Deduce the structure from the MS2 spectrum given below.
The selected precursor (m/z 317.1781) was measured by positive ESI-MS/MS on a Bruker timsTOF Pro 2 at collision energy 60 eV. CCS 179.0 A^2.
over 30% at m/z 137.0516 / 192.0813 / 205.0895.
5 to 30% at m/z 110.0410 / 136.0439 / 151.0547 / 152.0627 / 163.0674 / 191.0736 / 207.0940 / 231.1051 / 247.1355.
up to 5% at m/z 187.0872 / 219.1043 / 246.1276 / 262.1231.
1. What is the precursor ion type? [M+H]+
2. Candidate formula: C17H21FN4O
3. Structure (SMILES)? c1c(-c2nnc3n2CCCCC3)ccc(F)c1NC(=O)CCC
4. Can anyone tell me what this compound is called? N-(2-fluoro-5-{5H,6H,7H,8H,9H-[1,2,4]triazolo[4,3-a]azepin-3-yl}phenyl)butanamide
